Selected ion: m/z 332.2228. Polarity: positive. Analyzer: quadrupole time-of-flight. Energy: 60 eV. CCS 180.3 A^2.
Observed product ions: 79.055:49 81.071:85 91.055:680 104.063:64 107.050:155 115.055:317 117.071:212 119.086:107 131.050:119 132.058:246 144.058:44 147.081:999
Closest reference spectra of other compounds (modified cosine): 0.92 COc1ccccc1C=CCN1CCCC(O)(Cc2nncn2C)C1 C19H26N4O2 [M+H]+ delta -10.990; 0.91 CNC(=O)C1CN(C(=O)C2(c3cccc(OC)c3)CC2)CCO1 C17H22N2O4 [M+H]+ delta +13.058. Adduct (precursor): [M+H]+. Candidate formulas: C17H30FNO4 (-1.1 ppm), C20H29NO3 (+2.4 ppm), C15H29F4NO2 (+6.3 ppm), C13H26FN7O2 (+7.0 ppm); 13 CHNOPSFCl formulas within 10 ppm. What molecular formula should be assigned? C20H29NO3. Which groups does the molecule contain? amide; methoxy; benzene ring. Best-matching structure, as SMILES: COc1ccc2c(c1)C(C(=O)NCC1CCCOC1C(C)C)CC2. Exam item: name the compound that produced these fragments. 6-methoxy-N-{[2-(propan-2-yl)oxan-3-yl]methyl}-2,3-dihydro-1H-indene-1-carboxamide.
